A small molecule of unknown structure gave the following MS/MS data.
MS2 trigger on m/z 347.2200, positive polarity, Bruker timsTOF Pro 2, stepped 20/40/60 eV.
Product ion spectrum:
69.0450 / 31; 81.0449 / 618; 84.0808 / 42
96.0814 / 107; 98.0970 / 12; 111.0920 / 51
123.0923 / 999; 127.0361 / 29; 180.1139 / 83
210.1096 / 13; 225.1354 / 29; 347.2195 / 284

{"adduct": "[M+H]+", "formula": "C17H26N6O2", "smiles": "Cc1noc(CN2CCCCC(NCc3cncn3C(C)C)C2=O)n1"}
